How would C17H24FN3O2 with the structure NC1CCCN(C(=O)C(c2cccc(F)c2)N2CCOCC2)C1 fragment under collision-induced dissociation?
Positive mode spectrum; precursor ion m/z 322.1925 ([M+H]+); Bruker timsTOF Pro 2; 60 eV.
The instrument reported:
less abundant, 5-30% at m/z 77.0392, 133.0457, 150.0723.
abundant, above 30% of base peak at m/z 103.0548, 109.0453, 123.0612, 135.0490, 194.0987.
Collision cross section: 174.5
